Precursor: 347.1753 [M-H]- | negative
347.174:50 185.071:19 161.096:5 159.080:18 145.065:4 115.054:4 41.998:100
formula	C22H24N2O2
fragments	185.071 C11H9N2O-; 161.096 C11H13O-; 159.080 C11H11O-; 145.065 C10H9O-; 115.054 C9H7-; 41.998 CNO-
class	Organoheterocyclic compounds > Indoles and derivatives > Indoles
smiles	O=C(NCCc1c[nH]c2ccccc12)C1(c2ccccc2)CCOCC1
instrument	Orbitrap ID-X
collision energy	NCE 30%
